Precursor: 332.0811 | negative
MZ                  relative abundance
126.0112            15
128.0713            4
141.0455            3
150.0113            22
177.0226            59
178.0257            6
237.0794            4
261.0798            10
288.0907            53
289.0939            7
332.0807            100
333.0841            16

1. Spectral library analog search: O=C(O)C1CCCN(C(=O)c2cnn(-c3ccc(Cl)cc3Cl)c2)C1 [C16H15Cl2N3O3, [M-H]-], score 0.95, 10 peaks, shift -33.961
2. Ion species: [M-H]-
3. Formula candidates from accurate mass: C16H16ClN3O3 (+1.1 ppm), C9H22Cl2N5O2P (-1.3 ppm), C14H21ClNO4P (-3.9 ppm), C16H19Cl2F2N (+6.3 ppm), C10H23NO7S2 (-9.7 ppm); 74 CHNOPSFCl formulas within 10 ppm
4. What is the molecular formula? C16H16ClN3O3
5. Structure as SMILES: O=C(O)C1CCCN(C(=O)c2cnn(-c3cccc(Cl)c3)c2)C1
6. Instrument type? Bruker timsTOF Pro 2
7. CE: stepped 20/40/60 eV
8. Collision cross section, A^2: 178.7
